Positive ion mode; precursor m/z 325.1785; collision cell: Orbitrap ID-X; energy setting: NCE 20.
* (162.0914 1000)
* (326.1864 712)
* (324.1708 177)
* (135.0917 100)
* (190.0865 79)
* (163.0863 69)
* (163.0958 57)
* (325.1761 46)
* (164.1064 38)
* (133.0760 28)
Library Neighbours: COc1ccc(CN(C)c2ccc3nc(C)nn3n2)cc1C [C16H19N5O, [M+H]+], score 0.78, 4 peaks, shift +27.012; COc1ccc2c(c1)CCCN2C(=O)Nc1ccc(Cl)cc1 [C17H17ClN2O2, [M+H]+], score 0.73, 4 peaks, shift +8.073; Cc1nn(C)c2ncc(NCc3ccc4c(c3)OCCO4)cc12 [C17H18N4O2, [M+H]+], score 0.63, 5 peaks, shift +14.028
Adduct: [M]+
Candidate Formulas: C19H23N3O2 (+0.1 ppm), C16H27ClF3N (+2.0 ppm), C11H27N5O4S (+2.1 ppm), C14H24ClN7 (+2.7 ppm), C16H24FN3O3 (-3.4 ppm); 13 CHNOPSFCl formulas within 5 ppm
Formula: C19H23N3O2
Precursor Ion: C19H23N3O2+
Fragments: 324.1708 C19H22N3O2+; 190.0865 C11H12NO2+; 164.1064 C10H14NO+; 163.0863 C9H11N2O+; 162.0914 C10H12NO+; 135.0917 C8H11N2+
